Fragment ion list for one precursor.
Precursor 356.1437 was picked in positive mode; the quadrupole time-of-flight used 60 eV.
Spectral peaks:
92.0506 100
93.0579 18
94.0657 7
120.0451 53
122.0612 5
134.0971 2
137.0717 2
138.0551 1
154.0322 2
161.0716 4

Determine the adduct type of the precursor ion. [M+H]+
Anyone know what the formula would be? C19H21N3O2S
Enter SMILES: Cc1ccc(C(=O)N2CSCC2C(=O)Nc2ccc(C)c(C)c2)cn1
